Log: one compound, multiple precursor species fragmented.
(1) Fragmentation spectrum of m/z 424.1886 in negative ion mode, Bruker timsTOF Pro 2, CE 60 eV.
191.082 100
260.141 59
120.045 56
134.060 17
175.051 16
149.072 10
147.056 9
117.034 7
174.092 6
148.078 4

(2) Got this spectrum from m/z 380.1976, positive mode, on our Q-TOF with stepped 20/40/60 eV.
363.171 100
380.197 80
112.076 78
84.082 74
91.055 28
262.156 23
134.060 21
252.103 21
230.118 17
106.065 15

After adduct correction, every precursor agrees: 379.1904 from 424.1886 as [M+HCOO]-; 379.1903 from 380.1976 as [M+H]+.
1. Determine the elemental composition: C22H25N3O3
2. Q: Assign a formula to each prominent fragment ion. from the [M+H]+ precursor, 363.171 C22H23N2O3+; 262.156 C14H20N3O2+; 112.076 C6H10NO+; 91.055 C7H7+; 84.082 C5H10N+
3. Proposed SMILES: C1C(C(=O)NCc2ccc(C(N)=O)cc2)CCCN1C(=O)Cc1ccccc1
4. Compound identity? N-[(4-carbamoylphenyl)methyl]-1-(2-phenylacetyl)piperidine-3-carboxamide
